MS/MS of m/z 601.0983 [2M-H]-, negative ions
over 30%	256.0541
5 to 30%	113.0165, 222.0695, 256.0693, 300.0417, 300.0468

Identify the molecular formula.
C14H11N3O3S
What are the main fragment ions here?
113.0165 C4H5N2S-
What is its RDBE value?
11
Suggested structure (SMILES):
O=C(O)c1csc(CNC(=O)c2cccc3cc[nH]c23)n1
Instrument:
Bruker timsTOF Pro 2
Collision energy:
20/40/60 eV combined
Collision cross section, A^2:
228.8
